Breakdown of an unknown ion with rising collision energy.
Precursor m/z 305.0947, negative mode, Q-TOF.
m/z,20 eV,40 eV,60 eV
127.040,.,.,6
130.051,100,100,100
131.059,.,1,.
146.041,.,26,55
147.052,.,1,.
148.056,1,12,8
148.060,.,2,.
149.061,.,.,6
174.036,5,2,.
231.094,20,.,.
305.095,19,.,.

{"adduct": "[M-H]-", "formula": "C15H15FN2O4", "smiles": "O=C(Cc1c[nH]c2cc(F)ccc12)NC1(C(=O)O)CCOC1", "name": "3-[2-(6-fluoro-1H-indol-3-yl)acetamido]oxolane-3-carboxylic acid"}
